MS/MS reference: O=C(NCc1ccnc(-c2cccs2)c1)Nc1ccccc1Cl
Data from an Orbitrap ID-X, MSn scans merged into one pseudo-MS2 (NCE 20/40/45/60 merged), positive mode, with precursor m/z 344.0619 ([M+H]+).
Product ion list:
Tall [>30%]	175.045 [C10H9NS+] / 217.043 [C11H9N2OS+] / 344.062 [C17H15ClN3OS+]
Medium [5-30%]	130.065 / 162.037 [C9H8NS+] / 174.037 [C10H8NS+] / 189.048 [C10H9N2S+] / 191.064 [C10H11N2S+]
Short [<5%]	63.023 [C5H3+] / 96.044 / 143.073 / 173.029 [C10H7NS+]
